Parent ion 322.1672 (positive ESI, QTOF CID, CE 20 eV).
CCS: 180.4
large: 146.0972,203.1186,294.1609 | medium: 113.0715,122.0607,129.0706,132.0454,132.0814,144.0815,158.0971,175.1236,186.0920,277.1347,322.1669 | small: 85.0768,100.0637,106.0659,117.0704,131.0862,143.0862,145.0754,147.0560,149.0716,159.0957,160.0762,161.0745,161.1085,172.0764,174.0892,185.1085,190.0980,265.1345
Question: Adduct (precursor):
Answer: [M+H]+
Question: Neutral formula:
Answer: C18H19N5O
Question: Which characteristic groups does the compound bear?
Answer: amide, primary amine, benzene ring, pyrrolidine
Question: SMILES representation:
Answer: NC1CN(C(=O)Cn2nnc3ccccc32)CC1c1ccccc1
